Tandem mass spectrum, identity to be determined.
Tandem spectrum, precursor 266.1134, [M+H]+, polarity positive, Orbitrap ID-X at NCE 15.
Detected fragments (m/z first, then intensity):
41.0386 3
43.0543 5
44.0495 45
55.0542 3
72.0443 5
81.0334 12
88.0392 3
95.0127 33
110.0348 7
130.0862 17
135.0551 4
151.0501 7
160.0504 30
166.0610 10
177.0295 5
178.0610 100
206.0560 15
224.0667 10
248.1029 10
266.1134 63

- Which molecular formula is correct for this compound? C12H15N3O4
- Tentative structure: CCCOCC(=O)NCc1noc(-c2ccco2)n1
